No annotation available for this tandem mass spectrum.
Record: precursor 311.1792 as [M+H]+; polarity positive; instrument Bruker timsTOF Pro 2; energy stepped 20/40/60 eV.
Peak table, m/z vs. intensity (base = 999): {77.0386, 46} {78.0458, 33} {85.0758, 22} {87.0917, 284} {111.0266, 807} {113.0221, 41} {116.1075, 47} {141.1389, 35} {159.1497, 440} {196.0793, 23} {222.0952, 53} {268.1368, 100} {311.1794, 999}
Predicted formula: C16H26N2O2S. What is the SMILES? CCC(CO)N1CCN(C(=O)CCc2ccc(C)s2)CC1.
